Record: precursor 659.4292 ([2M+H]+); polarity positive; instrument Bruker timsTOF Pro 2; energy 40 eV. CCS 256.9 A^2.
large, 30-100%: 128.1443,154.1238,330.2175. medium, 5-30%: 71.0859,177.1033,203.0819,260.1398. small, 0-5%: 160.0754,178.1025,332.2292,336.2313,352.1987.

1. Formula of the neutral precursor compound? C19H27N3O2
2. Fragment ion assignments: 330.2175 C19H28N3O2+, 154.1238 C9H16NO+, 128.1443 C8H18N+
3. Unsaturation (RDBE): 8
4. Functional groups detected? lactam; urea; benzene ring
5. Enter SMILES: CC(C)C(C)N(C(=O)NCC1CC(=O)Nc2ccccc21)C1CC1
6. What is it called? 3-cyclopropyl-3-(3-methylbutan-2-yl)-1-[(2-oxo-1,2,3,4-tetrahydroquinolin-4-yl)methyl]urea
